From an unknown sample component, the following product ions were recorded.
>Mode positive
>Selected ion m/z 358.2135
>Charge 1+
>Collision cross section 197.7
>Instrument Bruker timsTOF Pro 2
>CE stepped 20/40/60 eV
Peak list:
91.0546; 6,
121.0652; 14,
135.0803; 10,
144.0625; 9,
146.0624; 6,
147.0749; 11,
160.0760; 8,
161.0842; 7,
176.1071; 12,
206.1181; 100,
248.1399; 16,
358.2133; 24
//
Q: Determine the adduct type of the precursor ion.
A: [M+H]+
Q: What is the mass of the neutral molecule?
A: 357.2052
Q: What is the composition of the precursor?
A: C20H28N3O3+
Q: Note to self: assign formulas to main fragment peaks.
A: 248.1399 C13H18N3O2+, 206.1181 C12H16NO2+, 121.0652 C8H9O+
Q: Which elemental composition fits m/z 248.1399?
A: C13H18N3O2+
Q: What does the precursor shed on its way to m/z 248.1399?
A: C7H10O
Q: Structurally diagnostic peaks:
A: 91.0546 = benzyl/tropylium
Q: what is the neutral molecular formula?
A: C20H27N3O3
Q: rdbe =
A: 9
Q: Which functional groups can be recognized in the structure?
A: methoxy, tertiary amine, benzene ring, morpholine
Q: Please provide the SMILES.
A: COc1cccc(C2CN(Cc3noc(C4CCCCC4)n3)CCO2)c1
